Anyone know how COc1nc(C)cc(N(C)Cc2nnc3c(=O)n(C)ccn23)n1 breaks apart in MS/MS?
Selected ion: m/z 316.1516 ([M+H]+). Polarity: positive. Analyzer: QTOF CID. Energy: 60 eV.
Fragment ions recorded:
strong (>30%): 94.041 163.062 123.056
medium (5-30%): 95.048 138.067 82.029 81.045 109.040 154.098 107.060 80.050 123.043 122.072 68.038 96.069 92.037 152.082 97.076 106.053 166.098
